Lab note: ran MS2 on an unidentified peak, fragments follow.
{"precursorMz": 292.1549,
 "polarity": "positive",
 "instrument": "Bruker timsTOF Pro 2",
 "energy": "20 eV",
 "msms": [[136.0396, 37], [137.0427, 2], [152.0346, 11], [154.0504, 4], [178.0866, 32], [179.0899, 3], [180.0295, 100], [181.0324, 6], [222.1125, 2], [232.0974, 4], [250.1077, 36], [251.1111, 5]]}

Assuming [M+H]+, subtracting the adduct gives 292.1549 - 1.0073 = 291.1476 Da for the neutral.
How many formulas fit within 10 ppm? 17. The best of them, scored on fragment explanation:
C16H21NO4 +1.9 ppm, 93%
C14H23F2NOS +2.7 ppm, 65%
C9H18FN7O3 +7.2 ppm, 18%
C7H20F3N7S +8.0 ppm, 8%
The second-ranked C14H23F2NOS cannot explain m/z 136.0396, whereas C16H21NO4 assigns it as C7H6NO2+.
Note: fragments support C16H21NO4 best. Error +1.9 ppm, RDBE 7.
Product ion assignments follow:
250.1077 C13H16NO4+, loss of propene (C3H6)
180.0295 C8H6NO4+, loss of C8H16
178.0866 C10H12NO2+, loss of C6H10O2
152.0346 C7H6NO3+, loss of C9H16O
136.0396 C7H6NO2+, loss of C9H16O2
The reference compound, CC(C)Oc1ccc(C(=O)O)cc1NC(=O)C(C)C1CC1, has the formula C16H21NO4.
